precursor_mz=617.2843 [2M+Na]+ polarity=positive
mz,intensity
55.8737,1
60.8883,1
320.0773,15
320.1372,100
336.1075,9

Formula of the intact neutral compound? C17H19N3O2
Which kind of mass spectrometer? Bruker timsTOF Pro 2
CE: 20 eV
CCS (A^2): 240.1
